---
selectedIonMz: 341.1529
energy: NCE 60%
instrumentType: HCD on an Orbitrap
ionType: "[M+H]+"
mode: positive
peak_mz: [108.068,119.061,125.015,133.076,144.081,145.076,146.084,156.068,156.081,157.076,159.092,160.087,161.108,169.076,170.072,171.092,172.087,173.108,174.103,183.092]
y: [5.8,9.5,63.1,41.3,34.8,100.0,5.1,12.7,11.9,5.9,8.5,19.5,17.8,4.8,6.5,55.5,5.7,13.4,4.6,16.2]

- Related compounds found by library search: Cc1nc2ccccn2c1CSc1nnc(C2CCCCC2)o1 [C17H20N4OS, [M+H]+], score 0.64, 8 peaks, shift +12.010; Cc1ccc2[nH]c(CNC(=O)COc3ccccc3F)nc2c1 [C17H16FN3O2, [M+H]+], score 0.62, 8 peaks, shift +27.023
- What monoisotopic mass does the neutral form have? 340.1455
- Which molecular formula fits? C19H21ClN4
- Which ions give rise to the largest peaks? 183.092 C12H11N2+, 171.092 C11H11N2+, 161.108 C10H13N2+, 160.087 C9H10N3+, 145.076 C9H9N2+, 144.081 C10H10N+, 133.076 C8H9N2+, 125.015 C7H6Cl+
- Enter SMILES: Clc1cccc(CN=C2Nc3ccccc3NC23CCNCC3)c1
- Name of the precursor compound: Liproxstatin-1
